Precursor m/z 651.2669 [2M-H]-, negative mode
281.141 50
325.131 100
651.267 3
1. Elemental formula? C17H18N4O3
2. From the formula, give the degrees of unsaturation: 11
3. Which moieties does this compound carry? carboxylic acid, amide, benzene ring
4. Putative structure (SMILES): O=C(O)C1(C(=O)Nc2cccc(-c3nnc[nH]3)c2)CC2(CCC2)C1
5. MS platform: Bruker timsTOF Pro 2
6. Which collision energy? 20 eV
7. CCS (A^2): 267.5
